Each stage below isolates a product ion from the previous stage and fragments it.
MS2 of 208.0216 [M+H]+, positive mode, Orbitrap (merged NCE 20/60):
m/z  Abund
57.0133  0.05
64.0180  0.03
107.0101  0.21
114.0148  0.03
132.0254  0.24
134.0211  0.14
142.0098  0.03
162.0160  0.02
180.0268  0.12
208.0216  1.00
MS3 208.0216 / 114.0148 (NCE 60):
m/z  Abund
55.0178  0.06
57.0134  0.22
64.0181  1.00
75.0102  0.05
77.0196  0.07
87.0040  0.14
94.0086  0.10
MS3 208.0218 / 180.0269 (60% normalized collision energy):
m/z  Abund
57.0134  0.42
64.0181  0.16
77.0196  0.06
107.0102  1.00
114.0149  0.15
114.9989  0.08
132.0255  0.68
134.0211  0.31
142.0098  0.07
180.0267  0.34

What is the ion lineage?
C7H5F3NO3+, minus C2H3FO3 gives C5H2F2N+
C7H5F3NO3+, minus CO gives C6H5F3NO2+
1. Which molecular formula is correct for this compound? C7H4F3NO3
2. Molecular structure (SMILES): O=C(O)c1cc(C(F)(F)F)c[nH]c1=O
